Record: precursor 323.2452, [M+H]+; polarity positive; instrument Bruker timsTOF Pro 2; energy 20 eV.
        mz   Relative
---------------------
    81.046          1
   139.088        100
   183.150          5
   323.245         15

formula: C17H30N4O2
fragments: 183.150 C10H19N2O+, 139.088 C7H11N2O+
rdbe: 5
smiles: COCCn1cc(CN2CCN(C3CCOCC3)CC2C)cn1
name: (2R)-1-{[1-(2-methoxyethyl)-1H-pyrazol-4-yl]methyl}-2-methyl-4-(oxan-4-yl)piperazine
